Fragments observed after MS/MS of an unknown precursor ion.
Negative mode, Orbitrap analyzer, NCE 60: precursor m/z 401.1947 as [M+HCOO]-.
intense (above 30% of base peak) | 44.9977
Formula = C18H24N6O2
Smiles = NC(=O)CCN(Cc1ccccc1)C(=O)c1cn(C2CCNCC2)nn1
